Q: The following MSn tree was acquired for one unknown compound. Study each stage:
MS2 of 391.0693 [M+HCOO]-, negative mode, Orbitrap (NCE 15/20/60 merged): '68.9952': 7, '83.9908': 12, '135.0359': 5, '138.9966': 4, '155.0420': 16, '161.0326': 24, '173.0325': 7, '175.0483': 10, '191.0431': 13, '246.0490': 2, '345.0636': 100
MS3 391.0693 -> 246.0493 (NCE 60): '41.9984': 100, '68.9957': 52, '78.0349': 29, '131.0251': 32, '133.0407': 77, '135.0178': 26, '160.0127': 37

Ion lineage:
C14H14F3N4O4S- -(C5H7NO2S)-> C9H7F3N3O2-
Q: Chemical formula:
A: C13H13F3N4O2S
Q: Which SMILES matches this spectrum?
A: O=C(Cn1nc(C(F)(F)F)c2c1CCOC2)NCc1nccs1
